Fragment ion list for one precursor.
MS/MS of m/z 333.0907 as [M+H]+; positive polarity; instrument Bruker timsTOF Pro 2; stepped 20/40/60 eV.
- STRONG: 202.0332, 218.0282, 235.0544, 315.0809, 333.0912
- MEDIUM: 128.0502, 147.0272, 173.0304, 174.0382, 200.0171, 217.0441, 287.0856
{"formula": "C16H16N2O4S", "groups": "carboxylic acid, amide, benzene ring, thiazole", "smiles": "O=C(O)c1csc(-c2cccc(CNC(=O)C3CCCO3)c2)n1", "name": "2-(3-{[(oxolan-2-yl)formamido]methyl}phenyl)-1,3-thiazole-4-carboxylic acid"}
